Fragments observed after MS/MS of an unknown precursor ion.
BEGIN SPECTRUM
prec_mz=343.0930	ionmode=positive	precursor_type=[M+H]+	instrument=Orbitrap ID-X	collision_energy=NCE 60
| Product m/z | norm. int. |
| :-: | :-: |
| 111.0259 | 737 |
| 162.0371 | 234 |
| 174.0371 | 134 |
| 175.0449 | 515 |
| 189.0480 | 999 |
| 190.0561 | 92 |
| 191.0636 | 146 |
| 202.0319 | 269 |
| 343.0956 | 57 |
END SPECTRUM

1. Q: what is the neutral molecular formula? C18H18N2OS2
2. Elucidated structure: Cc1ccsc1CCC(=O)NCc1ccnc(-c2ccsc2)c1
